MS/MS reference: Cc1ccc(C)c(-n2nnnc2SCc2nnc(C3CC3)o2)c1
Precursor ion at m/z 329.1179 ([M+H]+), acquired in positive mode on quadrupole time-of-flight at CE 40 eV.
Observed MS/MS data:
191.064 206
178.056 367
163.033 245
156.036 999
155.028 222
146.084 276
145.076 529
127.033 322
88.993 243
84.044 343
69.033 337
68.050 236
Ion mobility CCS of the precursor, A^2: 179.7
